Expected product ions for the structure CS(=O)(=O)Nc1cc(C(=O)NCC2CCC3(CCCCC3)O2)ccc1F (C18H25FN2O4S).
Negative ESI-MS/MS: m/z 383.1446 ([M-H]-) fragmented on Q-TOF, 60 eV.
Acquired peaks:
76.970 = 23 "CHO2S-", 90.035 = 35 "C6H4N-", 110.041 = 80 "C6H5FN-", 132.033 = 100 "C7H4N2O-", 145.041 = 28 "C8H5N2O-", 146.048 = 30, 153.047 = 79 "C7H6FN2O-", 161.049 = 22, 165.048 = 26 "C8H6FN2O-", 173.035 = 29 "C9H5N2O2-", 195.058 = 21 "C9H8FN2O2-", 305.168 = 79 "C17H22FN2O2-"
Collision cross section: 191.3
